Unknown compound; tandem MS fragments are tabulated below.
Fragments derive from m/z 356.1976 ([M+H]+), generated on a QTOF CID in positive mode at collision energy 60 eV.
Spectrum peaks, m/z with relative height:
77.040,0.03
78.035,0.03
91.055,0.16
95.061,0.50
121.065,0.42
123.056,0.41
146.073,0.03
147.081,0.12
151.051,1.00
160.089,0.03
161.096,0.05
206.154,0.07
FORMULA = C20H25N3O3
SMILES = c1(NC(=O)N2CCC(Cc3cccc(OC)c3)CC2)cccn(C)c1=O
